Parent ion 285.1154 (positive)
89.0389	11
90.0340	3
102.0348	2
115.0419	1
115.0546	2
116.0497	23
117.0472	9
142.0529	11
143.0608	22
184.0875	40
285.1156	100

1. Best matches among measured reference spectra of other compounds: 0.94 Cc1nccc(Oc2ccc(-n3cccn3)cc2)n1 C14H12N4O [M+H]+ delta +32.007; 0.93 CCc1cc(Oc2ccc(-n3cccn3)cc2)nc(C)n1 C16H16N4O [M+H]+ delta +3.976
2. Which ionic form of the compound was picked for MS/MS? [M+H]+
3. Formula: C15H13FN4O
4. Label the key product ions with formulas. 143.0608 C9H7N2+, 142.0529 C9H6N2+
5. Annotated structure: n1c(C)nc(Oc2ccc(-n3cccn3)cc2)c(F)c1C
6. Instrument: Bruker timsTOF Pro 2
7. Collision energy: 20/40/60 eV combined
8. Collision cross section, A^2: 169.8
